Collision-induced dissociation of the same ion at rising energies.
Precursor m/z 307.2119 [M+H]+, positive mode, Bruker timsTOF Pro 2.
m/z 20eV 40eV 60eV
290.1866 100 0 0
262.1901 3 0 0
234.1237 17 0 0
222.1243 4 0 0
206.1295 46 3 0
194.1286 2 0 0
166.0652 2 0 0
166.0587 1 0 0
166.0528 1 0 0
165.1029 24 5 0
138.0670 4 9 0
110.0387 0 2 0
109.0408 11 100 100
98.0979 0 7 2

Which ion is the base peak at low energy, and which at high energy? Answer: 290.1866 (C16H24N3O2+) and 109.0408 (C5H5N2O+), respectively.
{"fragments": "290.1866 C16H24N3O2+, 234.1237 C12H16N3O2+, 206.1295 C11H16N3O+, 165.1029 C9H13N2O+, 109.0408 C5H5N2O+", "formula": "C16H26N4O2", "smiles": "Cc1cc(C(=O)N(CC(N)=O)C2CCCC2)nn1C(C)(C)C"}
